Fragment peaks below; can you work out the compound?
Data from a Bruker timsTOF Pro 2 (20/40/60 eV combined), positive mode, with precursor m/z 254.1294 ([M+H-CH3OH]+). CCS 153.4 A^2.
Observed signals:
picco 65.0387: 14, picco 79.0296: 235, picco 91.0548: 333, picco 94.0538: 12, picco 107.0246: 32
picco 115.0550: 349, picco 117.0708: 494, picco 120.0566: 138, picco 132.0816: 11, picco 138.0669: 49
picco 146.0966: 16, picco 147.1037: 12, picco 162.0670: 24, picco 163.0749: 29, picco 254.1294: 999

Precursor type [M+H-CH3OH]+; M(neutral) = 254.1294 + 31.0189 = 285.1483 Da.
Formula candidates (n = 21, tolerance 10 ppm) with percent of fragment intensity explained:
C7H21FN7O2P +1.8 ppm, 80%
C13H20FN3O3 -1.9 ppm, 98%
C16H19N3O2 +2.1 ppm, 98%
C13H23N3O2S -9.7 ppm, 98%
Tied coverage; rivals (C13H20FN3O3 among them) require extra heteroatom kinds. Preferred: C16H19N3O2, +2.1 ppm, RDBE 9.
Can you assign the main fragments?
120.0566 C6H6N3+, loss of C9H10O
117.0708 C9H9+, loss of C6H7N3O
115.0550 C9H7+, loss of C6H9N3O
91.0548 C7H7+, loss of C8H9N3O; benzyl/tropylium
79.0296 C4H3N2+, loss of C11H13NO
Portions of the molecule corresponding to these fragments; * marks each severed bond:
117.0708 *CC(*)Cc1ccccc1
115.0550 *CC(*)Cc1ccccc1
91.0548 *Cc1ccccc1
79.0296 *c1cnccn1
It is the C16H19N3O2 compound drawn as COCC(Cc1ccccc1)N(C)C(=O)c1cnccn1.
